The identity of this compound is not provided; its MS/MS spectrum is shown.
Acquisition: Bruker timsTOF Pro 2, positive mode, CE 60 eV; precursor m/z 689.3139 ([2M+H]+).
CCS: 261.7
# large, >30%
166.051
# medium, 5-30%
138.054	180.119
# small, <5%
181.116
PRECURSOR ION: C38H43F2N4O6+
FORMULA: C19H21FN2O3
SMILES: Cc1cc(O)cc(=O)n1CC(=O)N1CCC(Cc2ccc(F)cc2)C1
